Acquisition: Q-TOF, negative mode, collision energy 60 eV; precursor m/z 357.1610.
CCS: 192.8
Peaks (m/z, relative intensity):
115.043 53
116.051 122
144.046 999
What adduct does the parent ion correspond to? [M-H]-
Neutral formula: C23H22N2O2
What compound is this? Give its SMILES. O=C(c1cc2ccccc2c(=O)[nH]1)N1CC(c2ccccc2)C2CCCC21
